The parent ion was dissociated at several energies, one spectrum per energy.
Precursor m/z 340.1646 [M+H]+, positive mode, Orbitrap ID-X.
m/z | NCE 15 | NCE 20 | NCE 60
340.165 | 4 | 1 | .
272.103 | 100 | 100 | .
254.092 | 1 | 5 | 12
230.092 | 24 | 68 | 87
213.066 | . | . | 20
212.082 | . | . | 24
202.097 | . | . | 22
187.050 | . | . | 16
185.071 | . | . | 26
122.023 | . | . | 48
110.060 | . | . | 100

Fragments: 272.103 C14H14N3O3+, 254.092 C14H12N3O2+, 230.092 C12H12N3O2+, 213.066 C12H9N2O2+, 212.082 C12H10N3O+, 202.097 C11H12N3O+, 185.071 C11H9N2O+, 122.023 C6H4NO2+
Formula: C19H21N3O3
Smiles: CC(=O)Nc1cccc(NC(=O)c2ccnc(OC3CCCC3)c2)c1
